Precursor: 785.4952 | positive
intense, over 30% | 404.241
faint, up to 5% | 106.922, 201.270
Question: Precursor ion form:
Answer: [2M+Na]+
Question: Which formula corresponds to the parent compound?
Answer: C22H31N5O
Question: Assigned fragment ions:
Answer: 404.241 C22H31N5NaO+
Question: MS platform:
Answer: Bruker timsTOF Pro 2
Question: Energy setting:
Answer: 60 eV
Question: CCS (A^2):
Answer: 278.1
